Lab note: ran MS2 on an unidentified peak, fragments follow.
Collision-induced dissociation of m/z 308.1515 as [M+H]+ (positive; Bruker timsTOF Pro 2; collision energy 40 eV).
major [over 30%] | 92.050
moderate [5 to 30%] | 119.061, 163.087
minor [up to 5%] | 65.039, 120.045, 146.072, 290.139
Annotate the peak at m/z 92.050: C6H6N+
What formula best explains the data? C17H17N5O
Proposed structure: Cc1cccc(C(=O)N2CCN(c3cc(C#N)ccn3)CC2)n1
Name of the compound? 2-[4-(6-methylpyridine-2-carbonyl)piperazin-1-yl]pyridine-4-carbonitrile
